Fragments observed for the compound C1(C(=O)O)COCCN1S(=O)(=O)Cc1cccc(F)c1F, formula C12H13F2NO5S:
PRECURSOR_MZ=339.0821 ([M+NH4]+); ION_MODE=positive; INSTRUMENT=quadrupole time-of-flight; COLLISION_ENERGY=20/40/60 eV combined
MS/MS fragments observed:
86.0604 [0.06]; 101.0206 [0.04]; 107.0302 [0.04]; 127.0362 [1.00]; 130.0519 [0.03]; 212.0879 [0.21]; 258.0939 [0.57]
CCS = 168.6
